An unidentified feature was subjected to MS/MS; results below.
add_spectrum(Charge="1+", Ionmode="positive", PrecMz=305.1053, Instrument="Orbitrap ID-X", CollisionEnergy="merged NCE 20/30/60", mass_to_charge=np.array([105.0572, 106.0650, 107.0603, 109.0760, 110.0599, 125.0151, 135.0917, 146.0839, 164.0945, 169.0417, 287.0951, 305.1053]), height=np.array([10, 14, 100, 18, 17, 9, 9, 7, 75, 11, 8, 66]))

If [M+H]+ is correct, the neutral compound is 305.1053 - 1.0073 = 304.0980 Da.
Within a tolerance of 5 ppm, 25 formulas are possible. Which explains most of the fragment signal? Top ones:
C16H17ClN2O2 +0.6 ppm, 100%
C15H17N2O3P +1.1 ppm, 100%
C12H18FN2O4P -2.6 ppm, 100%
The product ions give C16H17ClN2O2 and C15H17N2O3P the same support; formula: C16H17ClN2O2 (+0.6 ppm, RDBE 9).
Fragment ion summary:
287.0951 C16H16ClN2O+, loss of water (H2O)
169.0417 C9H10ClO+, loss of C7H8N2O
164.0945 C9H12N2O+, loss of C7H6ClO
135.0917 C8H11N2+, loss of C8H7ClO2
125.0151 C7H6Cl+, loss of C9H12N2O2; chlorobenzyl
109.0760 C6H9N2+, loss of C10H9ClO2
107.0603 C6H7N2+, loss of C10H11ClO2
Bond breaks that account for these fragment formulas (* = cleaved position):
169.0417 *C(C)Oc1ccc(Cl)cc1C
164.0945 *C(C)C(=O)NCc1ccccn1
125.0151 *c1ccc(Cl)cc1C
109.0760 *NCc1ccccn1
The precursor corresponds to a C16H17ClN2O2 species with structure Cc1cc(Cl)ccc1OC(C)C(=O)NCc1ccccn1.
